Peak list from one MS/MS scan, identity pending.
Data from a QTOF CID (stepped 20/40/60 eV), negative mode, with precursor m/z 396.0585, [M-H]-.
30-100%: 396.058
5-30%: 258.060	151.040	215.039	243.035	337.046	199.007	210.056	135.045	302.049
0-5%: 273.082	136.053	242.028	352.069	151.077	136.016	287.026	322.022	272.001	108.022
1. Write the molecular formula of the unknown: C17H19NO6S2
2. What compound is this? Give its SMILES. COc1cc(C)c(S(=O)(=O)Nc2ccc(C(=O)O)cc2SC)cc1OC
